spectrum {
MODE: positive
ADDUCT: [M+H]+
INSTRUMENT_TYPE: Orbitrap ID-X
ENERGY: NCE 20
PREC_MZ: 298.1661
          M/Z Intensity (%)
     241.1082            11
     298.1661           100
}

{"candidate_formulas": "C12H24FNO6 (+0.2 ppm), C16H19N5O (-0.5 ppm), C8H23N7O3S (+1.7 ppm), C11H19F4N5 (+3.9 ppm), C13H25F2NO2S (+4.8 ppm); 10 CHNOPSFCl formulas within 5 ppm", "formula": "C16H19N5O", "class": "Organic nitrogen compounds > Organonitrogen compounds > Amines", "name": "Pipofezine", "smiles": "CN1CCN(c2cc3c(nn2)Oc2ccccc2N3C)CC1"}
